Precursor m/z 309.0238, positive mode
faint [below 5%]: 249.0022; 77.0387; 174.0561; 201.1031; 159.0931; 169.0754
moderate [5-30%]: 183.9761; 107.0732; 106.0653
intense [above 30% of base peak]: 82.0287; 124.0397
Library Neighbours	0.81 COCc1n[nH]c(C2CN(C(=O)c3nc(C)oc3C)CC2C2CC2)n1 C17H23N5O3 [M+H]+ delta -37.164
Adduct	[M+H]+
Formula	C13H13BrN2O2
Smiles	Cc1ccc(NC(=O)c2c(C)noc2C)c(Br)c1
Instrument	Bruker timsTOF Pro 2
Collision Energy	40 eV
Ccs	159.5
